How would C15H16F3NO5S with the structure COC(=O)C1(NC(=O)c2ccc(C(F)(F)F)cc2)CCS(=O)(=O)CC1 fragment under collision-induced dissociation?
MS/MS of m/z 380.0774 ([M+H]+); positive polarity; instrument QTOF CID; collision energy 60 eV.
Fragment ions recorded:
# m/z,Abundance,label
95.0301,2,
145.0266,100,C7H4F3+
173.0239,45,
